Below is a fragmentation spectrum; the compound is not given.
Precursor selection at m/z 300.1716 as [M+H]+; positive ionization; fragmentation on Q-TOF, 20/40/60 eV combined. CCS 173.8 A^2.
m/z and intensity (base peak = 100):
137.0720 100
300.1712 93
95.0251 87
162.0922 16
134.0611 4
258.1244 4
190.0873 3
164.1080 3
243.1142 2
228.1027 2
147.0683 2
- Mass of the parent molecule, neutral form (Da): 299.1634
- Deduce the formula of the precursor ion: C17H22N3O2+
- Base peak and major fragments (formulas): 258.1244 C14H16N3O2+, 190.0873 C11H12NO2+, 164.1080 C10H14NO+, 162.0922 C10H12NO+, 137.0720 C7H9N2O+, 134.0611 C8H8NO+, 95.0251 C4H3N2O+
- Propose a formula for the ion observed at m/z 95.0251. C4H3N2O+
- Observed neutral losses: C3H6 (propene) to 258.1244
- Which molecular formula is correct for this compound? C17H21N3O2
- rdbe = 9
- Key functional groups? amide, benzene ring, pyrazole
- Give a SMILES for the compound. CCCn1cc(C(=O)N2CC(C)Oc3cc(C)ccc32)cn1
- Known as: 2,7-dimethyl-4-(1-propyl-1H-pyrazole-4-carbonyl)-3,4-dihydro-2H-1,4-benzoxazine
